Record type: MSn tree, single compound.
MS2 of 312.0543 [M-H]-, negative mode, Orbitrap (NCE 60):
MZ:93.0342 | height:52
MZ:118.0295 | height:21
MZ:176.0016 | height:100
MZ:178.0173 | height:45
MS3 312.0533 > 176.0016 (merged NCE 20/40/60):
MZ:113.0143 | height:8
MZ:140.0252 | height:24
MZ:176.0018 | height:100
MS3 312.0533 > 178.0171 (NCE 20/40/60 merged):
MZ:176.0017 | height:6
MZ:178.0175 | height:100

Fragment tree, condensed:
C16H11ClN3O2- -(C8H8O2)-> C8H3ClN3-
C16H11ClN3O2- -(C8H6O2)-> C8H5ClN3-
Molecular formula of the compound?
C16H12ClN3O2
Molecule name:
MBCQ
2D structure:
Clc1ccc2ncnc(NCc3ccc4c(c3)OCO4)c2c1
